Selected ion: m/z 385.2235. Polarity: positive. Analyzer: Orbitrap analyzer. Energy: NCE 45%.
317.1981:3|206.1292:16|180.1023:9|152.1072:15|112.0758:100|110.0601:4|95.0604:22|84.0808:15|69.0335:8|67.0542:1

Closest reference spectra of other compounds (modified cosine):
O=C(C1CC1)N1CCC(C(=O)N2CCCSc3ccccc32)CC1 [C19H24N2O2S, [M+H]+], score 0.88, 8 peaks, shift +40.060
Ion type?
[M+H]+
Neutral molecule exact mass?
384.2161
Formula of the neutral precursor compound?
C21H28N4O3
Assigned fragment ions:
206.1292 C11H16N3O+, 152.1072 C9H14NO+, 112.0758 C6H10NO+, 95.0604 C5H7N2+, 84.0808 C5H10N+
rdbe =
10
What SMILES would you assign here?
N(C(=O)C1CCN(C(=O)C2CCN(C(=O)C3CC3)CC2)CC1)c1ccccn1
